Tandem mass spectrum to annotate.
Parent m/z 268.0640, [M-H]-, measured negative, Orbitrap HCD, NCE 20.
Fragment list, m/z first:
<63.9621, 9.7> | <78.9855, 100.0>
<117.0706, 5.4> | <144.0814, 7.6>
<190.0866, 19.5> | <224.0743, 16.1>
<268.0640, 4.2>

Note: [M-H]- assumed; M = 268.0640 + 1.0073 = 269.0713 Da.
11 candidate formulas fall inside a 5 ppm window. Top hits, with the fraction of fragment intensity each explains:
C7H16ClN5O2S -0.2 ppm, 69%
C12H15NO4S -3.4 ppm, 100%
C10H9F2N5O2 -4.3 ppm, 14%
Peak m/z 144.0814 is consistent with C10H10N-, a subformula of C12H15NO4S but not of C7H16ClN5O2S.
Top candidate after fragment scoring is C12H15NO4S at -3.4 ppm with RDBE 6.
Fragment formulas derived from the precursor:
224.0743 C11H14NO2S-, loss of carbon dioxide (CO2)
190.0866 C11H12NO2-, loss of CH2O2S
144.0814 C10H10N-, loss of C2H4O4S
117.0706 C9H9-, loss of C3H5NO4S
78.9855 CH3O2S-, loss of C11H11NO2
63.9621 O2S-, loss of C12H14NO2
In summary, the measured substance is CS(=O)(=O)N1CCc2ccccc2C1CC(=O)O, of composition C12H15NO4S.
